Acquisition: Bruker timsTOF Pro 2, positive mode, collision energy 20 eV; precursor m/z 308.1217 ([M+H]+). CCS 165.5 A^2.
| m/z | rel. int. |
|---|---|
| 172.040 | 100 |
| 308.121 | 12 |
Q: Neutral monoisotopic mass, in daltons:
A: 307.1132
Q: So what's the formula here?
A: C15H15F2N3O2
Q: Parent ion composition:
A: C15H16F2N3O2+
Q: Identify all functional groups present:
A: amide, secondary amine, benzene ring, pyridine, piperazine
Q: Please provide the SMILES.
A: O=C(c1cccc2ccc(O)nc12)N1CCNCC1C(F)F
Q: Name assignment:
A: 8-[2-(difluoromethyl)piperazine-1-carbonyl]quinolin-2-ol
